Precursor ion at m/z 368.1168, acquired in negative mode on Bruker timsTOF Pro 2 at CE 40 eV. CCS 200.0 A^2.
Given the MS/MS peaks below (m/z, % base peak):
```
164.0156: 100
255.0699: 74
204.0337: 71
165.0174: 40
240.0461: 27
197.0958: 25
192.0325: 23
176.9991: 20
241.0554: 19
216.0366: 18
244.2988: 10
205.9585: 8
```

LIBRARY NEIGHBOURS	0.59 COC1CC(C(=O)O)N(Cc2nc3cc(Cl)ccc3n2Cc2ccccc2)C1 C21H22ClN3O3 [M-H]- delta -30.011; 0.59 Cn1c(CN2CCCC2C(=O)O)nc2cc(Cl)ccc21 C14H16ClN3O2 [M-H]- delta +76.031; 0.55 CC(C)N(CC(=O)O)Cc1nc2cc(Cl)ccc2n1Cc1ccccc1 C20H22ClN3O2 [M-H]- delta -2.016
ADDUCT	[M-H]-
NEUTRAL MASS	369.1244
FORMULA	C20H20ClN3O2
FRAGMENTS	255.0699 C15H12ClN2-, 204.0337 C10H7ClN3-, 192.0325 C9H7ClN3-
SMILES	O=C(O)C1CCCN1Cc1nc2cc(Cl)ccc2n1Cc1ccccc1
